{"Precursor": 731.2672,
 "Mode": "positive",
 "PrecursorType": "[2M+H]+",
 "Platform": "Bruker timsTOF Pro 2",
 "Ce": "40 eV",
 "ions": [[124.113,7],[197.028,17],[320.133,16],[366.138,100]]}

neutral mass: 365.1297
formula: C18H23NO5S
fragments: 366.138 C18H24NO5S+; 320.133 C17H22NO3S+; 197.028 C9H9O3S+; 124.113 C8H14N+
groups: carboxylic acid, amide, sulfone, benzene ring, pyrrolidine
smiles: CS(=O)(=O)Cc1ccc(C(=O)N2C(C(=O)O)CC3CCCCC32)cc1
